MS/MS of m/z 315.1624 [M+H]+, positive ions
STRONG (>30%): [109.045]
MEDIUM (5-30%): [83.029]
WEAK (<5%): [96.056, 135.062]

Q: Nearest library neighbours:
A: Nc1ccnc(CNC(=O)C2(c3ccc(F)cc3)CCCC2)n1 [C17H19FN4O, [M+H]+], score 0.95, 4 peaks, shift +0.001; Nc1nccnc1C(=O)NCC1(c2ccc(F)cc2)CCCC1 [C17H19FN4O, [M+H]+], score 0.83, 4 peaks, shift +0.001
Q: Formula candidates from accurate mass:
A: C17H19FN4O (+2.7 ppm), C9H23FN6O3S (+4.7 ppm), C18H28Cl2 (-5.4 ppm), C12H19F5N4 (+6.8 ppm); 34 CHNOPSFCl formulas within 10 ppm
Q: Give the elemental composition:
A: C17H19FN4O
Q: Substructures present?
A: amide, benzene ring, pyrimidine, aryl fluoride
Q: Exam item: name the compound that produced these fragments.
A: N-[(4-aminopyrimidin-2-yl)methyl]-1-(3-fluorophenyl)cyclopentane-1-carboxamide
Q: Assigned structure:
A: Nc1ccnc(CNC(=O)C2(c3cccc(F)c3)CCCC2)n1
Q: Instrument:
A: Bruker timsTOF Pro 2
Q: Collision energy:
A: 60 eV
Q: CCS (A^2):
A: 177.2
